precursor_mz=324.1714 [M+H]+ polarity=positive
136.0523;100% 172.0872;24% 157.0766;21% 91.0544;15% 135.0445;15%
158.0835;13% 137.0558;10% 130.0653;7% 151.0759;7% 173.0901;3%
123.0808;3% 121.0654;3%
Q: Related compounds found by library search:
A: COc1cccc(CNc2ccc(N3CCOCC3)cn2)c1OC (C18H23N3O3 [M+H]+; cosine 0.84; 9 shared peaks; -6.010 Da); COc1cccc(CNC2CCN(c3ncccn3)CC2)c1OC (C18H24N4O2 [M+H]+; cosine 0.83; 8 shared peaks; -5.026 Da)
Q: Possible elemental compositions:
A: C13H27Cl2N5 (-0.7 ppm), C19H21N3O2 (+2.3 ppm), C13H23F2N3O4 (-4.8 ppm); 28 CHNOPSFCl formulas within 10 ppm
Q: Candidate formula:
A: C19H21N3O2
Q: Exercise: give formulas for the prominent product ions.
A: 172.0872 C10H10N3+, 158.0835 C10H10N2+, 157.0766 C10H9N2+, 135.0445 C8H7O2+, 91.0544 C7H7+
Q: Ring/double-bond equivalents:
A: 11
Q: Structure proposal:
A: C(NCc1cccc(OC)c1OC)c1ccc(-n2ccnc2)cc1
Q: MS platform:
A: Bruker timsTOF Pro 2
Q: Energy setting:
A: 40 eV
Q: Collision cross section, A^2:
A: 185.6
